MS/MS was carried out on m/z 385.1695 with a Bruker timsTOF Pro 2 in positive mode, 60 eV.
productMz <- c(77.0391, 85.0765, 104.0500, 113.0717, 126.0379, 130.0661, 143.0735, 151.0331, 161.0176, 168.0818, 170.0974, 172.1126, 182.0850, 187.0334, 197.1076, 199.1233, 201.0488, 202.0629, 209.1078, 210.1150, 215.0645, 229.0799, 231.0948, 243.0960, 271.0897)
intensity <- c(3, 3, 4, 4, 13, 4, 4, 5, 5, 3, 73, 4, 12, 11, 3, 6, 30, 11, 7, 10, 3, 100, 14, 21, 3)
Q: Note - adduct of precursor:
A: [M+H]+
Q: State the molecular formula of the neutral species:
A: C20H24N4O2S
Q: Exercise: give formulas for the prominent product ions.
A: 243.0960 C14H15N2S+; 229.0799 C13H13N2S+; 201.0488 C11H9N2S+
Q: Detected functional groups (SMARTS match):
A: amide; lactam; thioether; benzene ring; imidazole
Q: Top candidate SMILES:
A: O=C(CSc1nc2c(n1-c1ccccc1)CCCC2)NC1CCCNC1=O
